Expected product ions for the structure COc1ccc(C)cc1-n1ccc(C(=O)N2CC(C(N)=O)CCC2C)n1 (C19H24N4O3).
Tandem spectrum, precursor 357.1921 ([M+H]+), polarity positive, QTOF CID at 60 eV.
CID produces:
77.0383 (6), 90.0476 (6), 91.0536 (4), 104.0504 (3), 116.0503 (13), 117.0576 (36), 118.0546 (5), 129.0448 (26), 130.0662 (4), 142.0528 (9), 143.0608 (72), 144.0677 (39), 145.0509 (3), 155.0611 (18), 156.0680 (22), 157.0398 (48), 171.0562 (17), 172.0632 (50), 200.0583 (100), 215.0824 (46)
Collision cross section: 185.1
